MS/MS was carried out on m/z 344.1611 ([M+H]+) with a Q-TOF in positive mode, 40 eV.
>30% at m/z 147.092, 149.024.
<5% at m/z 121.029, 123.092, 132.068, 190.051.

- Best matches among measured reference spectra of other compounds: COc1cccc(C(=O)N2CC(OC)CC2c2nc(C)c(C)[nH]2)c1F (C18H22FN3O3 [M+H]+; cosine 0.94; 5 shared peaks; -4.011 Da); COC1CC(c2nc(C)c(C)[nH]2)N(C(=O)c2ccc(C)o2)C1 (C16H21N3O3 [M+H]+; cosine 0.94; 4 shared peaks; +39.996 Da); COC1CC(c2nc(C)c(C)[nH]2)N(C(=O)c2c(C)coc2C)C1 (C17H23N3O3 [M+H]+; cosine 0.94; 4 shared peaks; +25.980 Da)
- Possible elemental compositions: C18H21N3O4 (+1.8 ppm), C14H28F2NO2PS (-2.4 ppm), C11H26N3O7P (+8.7 ppm); 50 CHNOPSFCl formulas within 10 ppm
- So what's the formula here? C18H21N3O4
- State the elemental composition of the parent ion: C18H22N3O4+
- Which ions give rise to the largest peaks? 149.024 C8H5O3+, 147.092 C9H11N2+, 121.029 C7H5O2+
- Structural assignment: COC1CC(c2nc(C)c(C)[nH]2)N(C(=O)c2ccc3c(c2)OCO3)C1
- Exam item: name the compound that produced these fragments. 2-[(2S,4R)-1-(1,3-dioxaindane-5-carbonyl)-4-methoxypyrrolidin-2-yl]-4,5-dimethyl-1H-imidazole
